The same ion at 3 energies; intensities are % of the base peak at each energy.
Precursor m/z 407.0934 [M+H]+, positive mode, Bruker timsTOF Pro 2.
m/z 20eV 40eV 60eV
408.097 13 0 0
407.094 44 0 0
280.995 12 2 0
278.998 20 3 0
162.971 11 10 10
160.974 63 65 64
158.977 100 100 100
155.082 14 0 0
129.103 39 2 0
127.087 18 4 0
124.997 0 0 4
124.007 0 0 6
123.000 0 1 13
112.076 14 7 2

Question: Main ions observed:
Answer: 278.998 C14H9Cl2O2+, 158.977 C7H5Cl2+, 155.082 C7H11N2O2+, 129.103 C6H13N2O+, 127.087 C6H11N2O+, 123.000 C7H4Cl+, 112.076 C6H10NO+
Question: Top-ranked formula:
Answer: C20H20Cl2N2O3
Question: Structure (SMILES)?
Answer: NC(=O)C1CCN(C(=O)c2ccccc2OCc2ccc(Cl)cc2Cl)CC1
